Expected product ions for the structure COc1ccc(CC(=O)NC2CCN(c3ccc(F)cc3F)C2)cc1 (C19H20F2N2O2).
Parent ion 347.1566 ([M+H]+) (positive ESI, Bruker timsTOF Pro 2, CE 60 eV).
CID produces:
121.0657 100
140.0315 42 C7H4F2N+
77.0389 14 C6H5+
182.0783 14 C10H10F2N+
91.0549 12
78.0466 9 C6H6+
113.0205 6 C6H3F2+
142.0471 6 C7H6F2N+
120.0252 4
180.0624 4 C10H8F2N+
127.0360 3 C7H5F2+
154.0471 3 C8H6F2N+
Collision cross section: 183.2
